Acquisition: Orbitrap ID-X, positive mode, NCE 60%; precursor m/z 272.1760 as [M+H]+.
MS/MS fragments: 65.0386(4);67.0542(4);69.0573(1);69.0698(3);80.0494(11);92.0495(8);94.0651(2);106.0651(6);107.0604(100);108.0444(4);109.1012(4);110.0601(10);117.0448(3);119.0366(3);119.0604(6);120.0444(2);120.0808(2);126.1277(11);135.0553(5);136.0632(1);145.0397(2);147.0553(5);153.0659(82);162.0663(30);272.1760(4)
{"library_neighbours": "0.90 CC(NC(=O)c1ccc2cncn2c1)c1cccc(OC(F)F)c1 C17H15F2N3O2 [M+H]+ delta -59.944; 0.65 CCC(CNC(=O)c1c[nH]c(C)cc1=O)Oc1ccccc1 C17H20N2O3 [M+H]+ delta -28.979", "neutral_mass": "271.1685", "formula": "C16H21N3O", "smiles": "CC1(C)CCC(NC(=O)c2ccc3cncn3c2)CC1"}
